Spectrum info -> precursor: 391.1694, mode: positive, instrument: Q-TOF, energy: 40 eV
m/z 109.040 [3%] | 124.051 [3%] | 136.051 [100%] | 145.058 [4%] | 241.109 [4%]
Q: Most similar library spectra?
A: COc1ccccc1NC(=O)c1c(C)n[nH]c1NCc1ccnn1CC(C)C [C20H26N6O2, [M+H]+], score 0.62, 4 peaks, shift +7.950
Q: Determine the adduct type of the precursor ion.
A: [M+H]+
Q: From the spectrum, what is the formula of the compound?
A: C18H20F2N6O2
Q: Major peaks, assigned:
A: 241.109 C13H13N4O+; 145.058 C6H7F2N2+; 136.051 C6H6N3O+; 109.040 C5H5N2O+
Q: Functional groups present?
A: amide; methoxy; benzene ring; pyrazole
Q: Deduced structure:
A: COc1ccccc1NC(=O)c1c(C)n[nH]c1NCc1cnn(CC(F)F)c1
